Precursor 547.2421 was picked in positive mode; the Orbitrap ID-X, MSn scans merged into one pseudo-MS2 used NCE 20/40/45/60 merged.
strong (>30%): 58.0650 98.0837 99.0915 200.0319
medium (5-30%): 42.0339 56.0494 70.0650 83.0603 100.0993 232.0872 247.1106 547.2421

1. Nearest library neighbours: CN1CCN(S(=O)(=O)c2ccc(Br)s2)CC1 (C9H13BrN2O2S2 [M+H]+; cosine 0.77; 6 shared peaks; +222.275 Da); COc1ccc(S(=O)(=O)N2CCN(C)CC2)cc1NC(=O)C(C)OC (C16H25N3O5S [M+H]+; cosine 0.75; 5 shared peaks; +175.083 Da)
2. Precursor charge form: [M+H]+
3. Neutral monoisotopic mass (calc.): 546.2355
4. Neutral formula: C30H29F3N6O
5. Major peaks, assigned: 200.0319 C9H5F3NO+, 100.0993 C5H12N2+, 99.0915 C5H11N2+, 98.0837 C5H10N2+, 70.0650 C4H8N+, 58.0650 C3H8N+, 56.0494 C3H6N+, 42.0339 C2H4N+
6. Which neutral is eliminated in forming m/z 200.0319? C21H25N5
7. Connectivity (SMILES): CCc1ccc(C(=O)Nc2cc(CN3CCN(C)CC3)cc(C(F)(F)F)c2)cc1C#Cc1cnc2ccnn2c1
